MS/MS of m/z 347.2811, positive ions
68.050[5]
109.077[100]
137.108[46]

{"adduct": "[M+H]+", "formula": "C20H34N4O", "precursor_ion": "C20H35N4O+", "rdbe": "6", "smiles": "CCn1nc(C)c(CN2CCC(NC(=O)CC3CCCC3)CC2)c1C", "instrument": "Bruker timsTOF Pro 2", "collision_energy": "60 eV", "ccs": "190.8"}
